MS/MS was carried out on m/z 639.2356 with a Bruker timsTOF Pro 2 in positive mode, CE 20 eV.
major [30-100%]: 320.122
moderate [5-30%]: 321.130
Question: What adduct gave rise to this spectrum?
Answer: [2M+H]+
Question: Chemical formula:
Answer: C13H16F3N3O3
Question: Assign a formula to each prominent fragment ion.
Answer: 320.122 C13H17F3N3O3+
